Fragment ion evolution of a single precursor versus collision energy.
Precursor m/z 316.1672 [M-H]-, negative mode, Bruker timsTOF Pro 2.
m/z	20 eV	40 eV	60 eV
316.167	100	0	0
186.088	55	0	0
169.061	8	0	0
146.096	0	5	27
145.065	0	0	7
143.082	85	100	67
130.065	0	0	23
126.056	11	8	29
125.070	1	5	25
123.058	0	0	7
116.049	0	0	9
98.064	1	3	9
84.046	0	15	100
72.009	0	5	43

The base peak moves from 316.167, C17H22N3O3-, at the lowest energy to 84.046, C4H6NO-, at the highest.
1. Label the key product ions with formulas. 186.088 C7H12N3O3-, 146.096 C10H12N-, 143.082 C6H11N2O2-, 130.065 C9H8N-, 126.056 C6H8NO2-, 125.070 C6H9N2O-, 84.046 C4H6NO-, 72.009 C2H2NO2-
2. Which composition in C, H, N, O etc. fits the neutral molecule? C17H23N3O3
3. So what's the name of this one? N-[(5-carbamoyloxolan-2-yl)methyl]-2,3,4,5-tetrahydro-1H-3-benzazepine-3-carboxamide
4. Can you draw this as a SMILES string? NC(=O)C1CCC(CNC(=O)N2CCc3ccccc3CC2)O1
